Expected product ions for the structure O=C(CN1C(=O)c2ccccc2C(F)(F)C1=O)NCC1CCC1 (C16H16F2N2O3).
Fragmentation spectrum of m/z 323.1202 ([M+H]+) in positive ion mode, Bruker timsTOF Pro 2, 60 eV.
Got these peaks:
102.035 (30) / 107.030 (26) / 116.049 (7) C8H6N+ / 130.029 (100) C8H4NO+ / 134.041 (14) C8H5FN+ / 135.025 (20) / 137.040 (10) C8H6FO+ / 182.042 (7) C9H6F2NO+
Ion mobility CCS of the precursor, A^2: 170.9
